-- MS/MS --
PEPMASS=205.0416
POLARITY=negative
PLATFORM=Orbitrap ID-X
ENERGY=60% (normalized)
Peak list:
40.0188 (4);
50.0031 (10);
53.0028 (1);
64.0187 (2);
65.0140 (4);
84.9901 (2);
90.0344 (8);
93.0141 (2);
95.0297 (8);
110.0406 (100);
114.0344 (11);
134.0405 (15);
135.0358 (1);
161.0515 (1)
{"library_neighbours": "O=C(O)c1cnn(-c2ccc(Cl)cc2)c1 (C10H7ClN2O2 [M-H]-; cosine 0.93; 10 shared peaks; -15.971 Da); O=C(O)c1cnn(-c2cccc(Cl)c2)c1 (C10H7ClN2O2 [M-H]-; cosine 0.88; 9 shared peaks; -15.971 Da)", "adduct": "[M-H]-", "formula": "C10H7FN2O2", "fragments": "95.0297 C6H4F-, 65.0140 C3HN2-, 50.0031 C3N-", "rdbe": "8", "groups": "carboxylic acid, benzene ring, pyrazole, aryl fluoride", "name": "1-(4-fluorophenyl)-1H-pyrazole-4-carboxylic acid", "smiles": "O=C(O)c1cnn(-c2ccc(F)cc2)c1"}
